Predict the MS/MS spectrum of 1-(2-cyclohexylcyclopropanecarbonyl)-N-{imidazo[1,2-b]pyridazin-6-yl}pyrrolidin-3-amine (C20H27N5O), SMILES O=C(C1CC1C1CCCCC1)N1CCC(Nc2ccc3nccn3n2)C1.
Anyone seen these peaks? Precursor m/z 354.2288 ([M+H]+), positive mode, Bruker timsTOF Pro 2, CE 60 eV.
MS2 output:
M [5-30%]: m/z 81.0705, 91.0547, 94.0406, 96.0449, 108.0569, 120.0567, 124.0765, 134.0614, 159.0680, 161.0832, 173.0833, 175.0965, 187.0989, 202.1098, 204.1256
S [>30%]: m/z 135.0673
Collision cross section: 197.5
